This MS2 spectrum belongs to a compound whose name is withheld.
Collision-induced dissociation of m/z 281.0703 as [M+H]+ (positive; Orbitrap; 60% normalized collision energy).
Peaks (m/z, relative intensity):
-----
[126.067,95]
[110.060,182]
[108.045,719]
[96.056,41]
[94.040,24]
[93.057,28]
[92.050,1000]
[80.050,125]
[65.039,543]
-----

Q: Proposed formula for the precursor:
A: C11H13N4O3S+
Q: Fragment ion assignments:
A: 126.067 C5H8N3O+, 96.056 C4H6N3+, 92.050 C6H6N+
Q: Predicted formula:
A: C11H12N4O3S
Q: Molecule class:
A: Benzenoids > Benzene and substituted derivatives > Benzenesulfonamides
Q: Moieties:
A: methoxy; aniline nitrogen; sulfonamide; benzene ring
Q: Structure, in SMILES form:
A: COc1nccnc1NS(=O)(=O)c1ccc(N)cc1
Q: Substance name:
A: Sulfalene
